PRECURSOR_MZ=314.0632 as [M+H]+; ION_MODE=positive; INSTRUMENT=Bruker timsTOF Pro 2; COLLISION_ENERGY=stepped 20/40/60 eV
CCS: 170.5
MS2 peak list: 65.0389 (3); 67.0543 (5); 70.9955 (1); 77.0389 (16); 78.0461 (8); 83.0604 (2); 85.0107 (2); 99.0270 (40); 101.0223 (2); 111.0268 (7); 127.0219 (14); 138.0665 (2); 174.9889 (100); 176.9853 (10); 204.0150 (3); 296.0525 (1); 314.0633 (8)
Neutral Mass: 313.0555
Precursor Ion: C12H16N3O3S2+
Fragments: 174.9889 C6H7O2S2+; 111.0268 C6H7S+; 99.0270 C5H7S+
Formula: C12H15N3O3S2
Rdbe: 7
Groups: sulfonamide, thiophene
Smiles: O=S(=O)(NCc1nc(C2CC2)no1)c1ccc(CC)s1
